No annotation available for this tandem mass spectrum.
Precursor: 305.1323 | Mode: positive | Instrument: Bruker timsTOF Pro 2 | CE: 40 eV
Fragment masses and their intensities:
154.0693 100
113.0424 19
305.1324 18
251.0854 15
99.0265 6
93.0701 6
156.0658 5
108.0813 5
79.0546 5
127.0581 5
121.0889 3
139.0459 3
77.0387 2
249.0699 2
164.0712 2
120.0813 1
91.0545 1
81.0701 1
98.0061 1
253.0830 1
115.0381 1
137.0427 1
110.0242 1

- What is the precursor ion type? [M+H]+
- Formula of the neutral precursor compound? C16H20N2O2S
- Structure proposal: CC(C)(C)c1csc(CN2C(=O)C3CC=CCC3C2=O)n1
